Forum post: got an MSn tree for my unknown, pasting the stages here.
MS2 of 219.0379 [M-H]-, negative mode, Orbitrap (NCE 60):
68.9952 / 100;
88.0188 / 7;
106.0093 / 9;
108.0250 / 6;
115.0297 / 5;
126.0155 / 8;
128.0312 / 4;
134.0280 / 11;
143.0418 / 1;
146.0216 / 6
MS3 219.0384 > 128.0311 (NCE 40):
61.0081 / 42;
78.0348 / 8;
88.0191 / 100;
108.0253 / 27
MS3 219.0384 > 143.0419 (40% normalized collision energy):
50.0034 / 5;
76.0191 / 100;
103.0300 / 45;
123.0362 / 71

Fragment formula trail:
C8H6F3N2O2- -(C2H2FNO2)-> C6H4F2N-
C8H6F3N2O2- -(C2HFO2)-> C6H5F2N2-
{"formula": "C8H7F3N2O2", "smiles": "O=C(O)CNc1ccc(C(F)(F)F)cn1"}
